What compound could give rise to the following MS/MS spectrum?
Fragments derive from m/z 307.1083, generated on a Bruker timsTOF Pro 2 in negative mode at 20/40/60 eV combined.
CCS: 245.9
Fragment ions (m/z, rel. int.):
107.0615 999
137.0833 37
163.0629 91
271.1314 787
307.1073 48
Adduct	[M+Cl]-
Neutral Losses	ClH (hydrogen chloride) to 271.1314
Formula	C13H16N6O
Smiles	Cc1ccc(NC(=O)NC2CCc3ncnn3C2)cn1
